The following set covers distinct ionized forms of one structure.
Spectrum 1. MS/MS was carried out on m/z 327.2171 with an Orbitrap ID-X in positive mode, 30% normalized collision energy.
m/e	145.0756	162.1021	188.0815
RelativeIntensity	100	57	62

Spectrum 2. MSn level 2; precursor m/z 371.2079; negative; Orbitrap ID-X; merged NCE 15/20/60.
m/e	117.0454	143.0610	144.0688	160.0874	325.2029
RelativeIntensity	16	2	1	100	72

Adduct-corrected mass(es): 326.2098 from 327.2171 as [M+H]+, 326.2097 from 371.2079 as [M+HCOO]-.
FORMULA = C19H26N4O
FRAGMENTS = from the [M+H]+ precursor, 188.0815 C10H10N3O+; 162.1021 C9H12N3+; 145.0756 C9H9N2+
SMILES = CC(NC(=O)NC1CCC2CCCC2C1)c1nc2ccccc2[nH]1
